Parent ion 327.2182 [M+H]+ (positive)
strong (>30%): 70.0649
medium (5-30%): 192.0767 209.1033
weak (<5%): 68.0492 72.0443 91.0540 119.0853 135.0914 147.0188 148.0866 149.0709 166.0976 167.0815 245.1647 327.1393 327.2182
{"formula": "C19H26N4O", "groups": "urea, benzene ring, pyrrolidine, pyrazole", "smiles": "c1cccc(CC(CC)NC(=O)N2CCCC2c2cnn(C)c2)c1", "instrument": "Orbitrap ID-X, MSn scans merged into one pseudo-MS2", "collision_energy": "stepped or merged NCE 15/20/40/60"}
